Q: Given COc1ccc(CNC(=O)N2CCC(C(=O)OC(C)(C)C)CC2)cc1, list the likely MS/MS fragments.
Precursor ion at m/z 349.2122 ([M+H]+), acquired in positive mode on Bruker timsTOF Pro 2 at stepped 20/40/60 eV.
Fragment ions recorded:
mass/charge I(rel)      assignment
===================================
84.082      8           C5H10N+
112.076     10          C6H10NO+
121.065     100         C8H9O+
128.071     7           C6H10NO2+
130.087     17          C6H12NO2+
156.066     49          C7H10NO3+
185.093     25          C8H13N2O3+
293.150     19          C15H21N2O4+
CCS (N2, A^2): 191.1
